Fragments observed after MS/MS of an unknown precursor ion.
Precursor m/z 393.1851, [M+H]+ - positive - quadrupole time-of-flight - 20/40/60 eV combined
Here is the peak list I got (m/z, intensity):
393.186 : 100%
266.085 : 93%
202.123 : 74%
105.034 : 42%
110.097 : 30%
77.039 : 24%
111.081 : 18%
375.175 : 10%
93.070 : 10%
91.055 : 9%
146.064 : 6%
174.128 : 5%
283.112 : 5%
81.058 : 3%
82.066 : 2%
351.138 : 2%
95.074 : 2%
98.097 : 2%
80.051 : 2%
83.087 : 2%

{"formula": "C20H28N2O4S", "smiles": "O=C(NC1CCOC1C1CC1)c1ccc(S(=O)(=O)N2CCCCCC2)cc1"}
